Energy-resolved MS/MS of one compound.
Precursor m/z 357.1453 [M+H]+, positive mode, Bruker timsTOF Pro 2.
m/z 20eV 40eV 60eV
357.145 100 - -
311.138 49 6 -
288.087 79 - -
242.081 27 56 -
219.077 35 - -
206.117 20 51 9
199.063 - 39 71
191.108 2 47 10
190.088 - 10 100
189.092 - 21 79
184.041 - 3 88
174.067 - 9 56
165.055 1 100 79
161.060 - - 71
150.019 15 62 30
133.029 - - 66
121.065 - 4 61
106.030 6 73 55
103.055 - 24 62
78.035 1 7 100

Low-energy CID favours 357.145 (C19H21N2O5+), whereas high-energy CID favours 190.088 (C11H12NO2+).
MS2 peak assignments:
311.138 C18H19N2O3+; 219.077 C11H11N2O3+; 206.117 C12H16NO2+; 199.063 C12H9NO2+; 191.108 C12H15O2+; 190.088 C11H12NO2+; 189.092 C12H13O2+; 184.041 C11H6NO2+
Which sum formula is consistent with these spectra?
C19H20N2O5
Write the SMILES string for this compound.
COc1ccc(C2CCCN2C(=O)c2ccc(C(=O)O)nc2)c(OC)c1
Chemical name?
5-[2-(2,4-dimethoxyphenyl)pyrrolidine-1-carbonyl]pyridine-2-carboxylic acid
